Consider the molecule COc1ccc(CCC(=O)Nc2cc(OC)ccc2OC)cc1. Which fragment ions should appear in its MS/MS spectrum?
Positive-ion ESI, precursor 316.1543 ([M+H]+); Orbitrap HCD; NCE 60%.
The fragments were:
# intense (over 30%)
139.0625 [C7H9NO2+],121.0645 [C8H9O+]
# moderate (5 to 30%)
154.0860 [C8H12NO2+]
